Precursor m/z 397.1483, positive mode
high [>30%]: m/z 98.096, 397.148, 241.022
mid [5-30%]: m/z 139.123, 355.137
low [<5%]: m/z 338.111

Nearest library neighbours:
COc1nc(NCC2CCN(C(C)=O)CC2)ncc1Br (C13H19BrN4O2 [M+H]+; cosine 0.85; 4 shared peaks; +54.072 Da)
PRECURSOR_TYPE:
[M+H]+
Empirical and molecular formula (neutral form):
C18H19F3N4O3
Determine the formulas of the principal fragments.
355.137 C16H18F3N4O2+, 338.111 C16H15F3N3O2+, 241.022 C10H4F3N2O2+, 139.123 C8H15N2+, 98.096 C6H12N+
What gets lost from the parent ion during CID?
C2H2O (ketene) to 355.137
Translate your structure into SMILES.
CC(=O)NCC1CCN(C(=O)c2ccc(-c3noc(C(F)(F)F)n3)cc2)CC1
MS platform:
Orbitrap ID-X
CE:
NCE 20%
